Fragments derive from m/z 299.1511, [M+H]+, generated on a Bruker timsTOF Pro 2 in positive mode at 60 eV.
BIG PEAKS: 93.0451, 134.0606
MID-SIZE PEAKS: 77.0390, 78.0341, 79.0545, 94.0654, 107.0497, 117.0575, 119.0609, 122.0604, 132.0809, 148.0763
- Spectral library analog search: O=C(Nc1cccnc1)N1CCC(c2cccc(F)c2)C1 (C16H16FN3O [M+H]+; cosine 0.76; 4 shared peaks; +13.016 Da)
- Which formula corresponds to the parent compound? C16H18N4O2
- Annotate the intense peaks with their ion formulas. 134.0606 C8H8NO+, 132.0809 C9H10N+, 122.0604 C7H8NO+, 117.0575 C8H7N+, 94.0654 C6H8N+
- Anything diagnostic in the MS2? 77.0390 = phenyl
- What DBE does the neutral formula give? 10
- Annotation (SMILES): COc1ccc(C)cc1NCCn1nc2ccccn2c1=O
